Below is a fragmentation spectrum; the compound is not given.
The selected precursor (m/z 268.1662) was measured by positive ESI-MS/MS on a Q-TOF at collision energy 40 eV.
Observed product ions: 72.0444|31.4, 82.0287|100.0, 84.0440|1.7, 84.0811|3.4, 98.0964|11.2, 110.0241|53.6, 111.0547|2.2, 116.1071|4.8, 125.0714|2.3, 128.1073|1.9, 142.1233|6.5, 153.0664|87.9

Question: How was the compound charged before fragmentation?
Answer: [M+H]+
Question: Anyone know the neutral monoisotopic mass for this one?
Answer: 267.1583
Question: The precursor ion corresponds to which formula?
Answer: C13H22N3O3+
Question: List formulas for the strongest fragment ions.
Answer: 153.0664 C7H9N2O2+, 142.1233 C8H16NO+, 116.1071 C6H14NO+, 110.0241 C5H4NO2+, 98.0964 C6H12N+, 84.0811 C5H10N+, 82.0287 C4H4NO+, 72.0444 C3H6NO+
Question: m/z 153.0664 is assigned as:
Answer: C7H9N2O2+
Question: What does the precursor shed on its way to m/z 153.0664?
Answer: C6H13NO
Question: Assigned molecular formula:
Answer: C13H21N3O3
Question: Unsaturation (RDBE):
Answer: 5
Question: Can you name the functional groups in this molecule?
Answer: amide; tertiary amine; morpholine
Question: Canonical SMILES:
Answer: Cc1cc(C(=O)NCCN2CC(C)OC(C)C2)on1
